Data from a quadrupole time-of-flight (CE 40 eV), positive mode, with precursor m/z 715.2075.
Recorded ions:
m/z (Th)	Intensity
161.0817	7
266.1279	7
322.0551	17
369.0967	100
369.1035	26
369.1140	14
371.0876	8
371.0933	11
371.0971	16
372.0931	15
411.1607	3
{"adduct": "[2M+Na]+", "formula": "C18H19ClN2O3"}
